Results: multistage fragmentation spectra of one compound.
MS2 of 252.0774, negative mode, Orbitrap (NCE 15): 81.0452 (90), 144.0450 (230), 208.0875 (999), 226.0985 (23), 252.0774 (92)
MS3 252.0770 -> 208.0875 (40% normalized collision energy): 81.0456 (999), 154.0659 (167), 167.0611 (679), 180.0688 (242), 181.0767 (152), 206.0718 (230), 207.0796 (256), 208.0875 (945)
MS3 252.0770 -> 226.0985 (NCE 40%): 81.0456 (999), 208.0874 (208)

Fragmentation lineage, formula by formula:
C14H10N3O2- -(CO2)-> C13H10N3-
Question: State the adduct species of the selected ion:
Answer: [M-H]-
Question: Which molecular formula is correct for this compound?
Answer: C14H11N3O2
Question: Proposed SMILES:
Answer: Cc1nccn1-c1cc(C(=O)O)c2ccccc2n1
